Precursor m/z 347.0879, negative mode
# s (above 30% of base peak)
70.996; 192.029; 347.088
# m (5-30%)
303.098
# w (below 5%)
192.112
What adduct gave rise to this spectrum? [M-H]-. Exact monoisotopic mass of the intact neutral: 348.0944. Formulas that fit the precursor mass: C16H16N2O7 (-1.7 ppm), C17H17FN2O3S (+2.3 ppm), C12H12N8O5 (+6.1 ppm), C8H16F3N6O4P (+8.3 ppm), C13H21Cl2F3N2O (-9.0 ppm); 109 CHNOPSFCl formulas within 10 ppm. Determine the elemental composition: C17H17FN2O3S. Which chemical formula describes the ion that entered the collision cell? C17H16FN2O3S-. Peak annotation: 303.098 C16H16FN2OS-; 192.029 C10H7FNS-. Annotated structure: Cc1nc(-c2ccc(F)cc2)sc1C(=O)N1CCCC(C(=O)O)C1. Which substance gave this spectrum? 1-[2-(4-fluorophenyl)-4-methyl-1,3-thiazole-5-carbonyl]piperidine-3-carboxylic acid. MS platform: Bruker timsTOF Pro 2. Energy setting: stepped 20/40/60 eV. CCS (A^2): 186.5.
